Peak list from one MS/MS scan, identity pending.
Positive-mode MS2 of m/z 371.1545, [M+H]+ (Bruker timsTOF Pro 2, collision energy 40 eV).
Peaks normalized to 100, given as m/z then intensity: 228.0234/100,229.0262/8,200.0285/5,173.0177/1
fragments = 228.0234 C11H6N3OS+; 200.0285 C10H6N3S+
formula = C19H22N4O2S
smiles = CCCC1(CO)CCN(C(=O)c2cnn3c(-c4cccs4)ccnc23)C1
name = {3-propyl-1-[7-(thiophen-2-yl)pyrazolo[1,5-a]pyrimidine-3-carbonyl]pyrrolidin-3-yl}methanol
